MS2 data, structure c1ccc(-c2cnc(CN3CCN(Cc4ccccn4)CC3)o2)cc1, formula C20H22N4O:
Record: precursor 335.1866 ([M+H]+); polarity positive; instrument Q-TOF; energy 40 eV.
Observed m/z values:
97.077	23	C5H9N2+
98.084	100	C5H10N2+
103.054	85
133.077	30	C8H9N2+
147.044	41
147.092	32	C9H11N2+
158.060	35	C10H8NO+
190.135	58	C11H16N3+
